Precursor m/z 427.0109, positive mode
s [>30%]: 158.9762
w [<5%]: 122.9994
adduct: [M+H]+
candidate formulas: C20H11Cl2F3O3 (-0.3 ppm), C15H17Cl2O8P (-0.4 ppm), C18H16Cl2N2O2S2 (+1.4 ppm); 157 CHNOPSFCl formulas within 5 ppm
formula: C18H16Cl2N2O2S2
rdbe: 11
smiles: O=S1(=O)CC2N=C(SCc3c(Cl)cccc3Cl)N(c3ccccc3)C2C1
instrument: Orbitrap ID-X
collision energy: 60% (normalized)
